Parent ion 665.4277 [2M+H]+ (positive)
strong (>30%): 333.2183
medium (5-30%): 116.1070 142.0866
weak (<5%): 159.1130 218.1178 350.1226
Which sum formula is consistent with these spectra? C19H28N2O3. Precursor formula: C38H57N4O6+. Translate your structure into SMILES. c1cccc(C2(CNC(=O)N3CC(C)C(CO)C3)CCOCC2)c1. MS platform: Bruker timsTOF Pro 2. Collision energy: 40 eV. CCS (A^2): 259.6.
